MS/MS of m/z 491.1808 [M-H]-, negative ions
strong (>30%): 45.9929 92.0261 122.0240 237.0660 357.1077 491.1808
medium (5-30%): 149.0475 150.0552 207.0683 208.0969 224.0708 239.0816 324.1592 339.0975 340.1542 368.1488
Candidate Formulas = C16H29F5N8S2 (+0.8 ppm), C30H30ClFO3 (+2.7 ppm), C27H28N2O7 (-3.2 ppm), C17H32ClF3N6O3S (-3.3 ppm), C18H39Cl2N4O3PS (+4.7 ppm); 160 CHNOPSFCl formulas within 5 ppm
Formula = C27H28N2O7
Class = Hydropyridines
Name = cilnidipine
Smiles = COCCOC(=O)C1=C(C)NC(C)=C(C(=O)OCC=Cc2ccccc2)C1c1cccc([N+](=O)[O-])c1
Instrument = Orbitrap ID-X
Collision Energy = stepped or merged NCE 20/30/60
